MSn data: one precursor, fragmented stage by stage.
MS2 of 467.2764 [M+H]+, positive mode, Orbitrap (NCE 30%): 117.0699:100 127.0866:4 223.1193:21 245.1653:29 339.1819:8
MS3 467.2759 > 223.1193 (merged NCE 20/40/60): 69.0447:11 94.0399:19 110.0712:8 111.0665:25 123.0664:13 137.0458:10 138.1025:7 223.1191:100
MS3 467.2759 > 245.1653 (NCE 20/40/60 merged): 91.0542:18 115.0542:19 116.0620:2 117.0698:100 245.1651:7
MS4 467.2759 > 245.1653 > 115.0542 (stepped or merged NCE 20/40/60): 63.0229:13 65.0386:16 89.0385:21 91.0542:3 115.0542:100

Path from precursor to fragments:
C25H35N6O3+ -(C15H20N2O)-> C10H15N4O2+
C25H35N6O3+ -(C10H14N4O2)-> C15H21N2O+ -(C6H14N2O)-> C9H7+
formula: C25H34N6O3
name: Mutant IDH1 inhibitor
smiles: C1OC(=O)N(c2ccnc(NC(C)c3ccc(CN4CCN(C(C)=O)CC4)cc3)n2)C1C(C)C
